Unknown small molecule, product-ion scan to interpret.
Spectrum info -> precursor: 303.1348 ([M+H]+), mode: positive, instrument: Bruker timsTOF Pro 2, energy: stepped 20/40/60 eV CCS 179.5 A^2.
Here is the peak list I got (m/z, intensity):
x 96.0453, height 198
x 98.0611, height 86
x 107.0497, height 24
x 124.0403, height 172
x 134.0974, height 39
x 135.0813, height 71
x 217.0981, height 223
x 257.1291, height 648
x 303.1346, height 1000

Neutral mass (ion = [M+H]+): 303.1348 - 1.0073 = 302.1275 Da.
How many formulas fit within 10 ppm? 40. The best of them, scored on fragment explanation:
C9H18N8O2S +0.6 ppm, 100%
C16H18N2O4 +2.9 ppm, 100%
C11H19ClN6O2 +5.7 ppm, 100%
C10H19N6O3P +6.3 ppm, 100%
C9H15FN8O3 +8.0 ppm, 100%
Parsimony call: C16H18N2O4 (+2.9 ppm, RDBE 9) beats C9H18N8O2S, which covers the fragments equally but needs more heteroatom kinds.
Peak-by-peak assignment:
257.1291 C15H17N2O2+, loss of formic acid (or H2O + CO) (CH2O2)
217.0981 C12H13N2O2+, loss of C4H6O2
124.0403 C6H6NO2+, loss of C10H13NO2
98.0611 C5H8NO+, loss of C11H11NO3
96.0453 C5H6NO+, loss of C11H13NO3
We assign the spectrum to 2-[4-(2,4-dimethyl-1,3-oxazole-5-amido)phenyl]-2-methylpropanoic acid, formula C16H18N2O4, SMILES n1c(C)oc(C(=O)Nc2ccc(C(C)(C)C(=O)O)cc2)c1C.
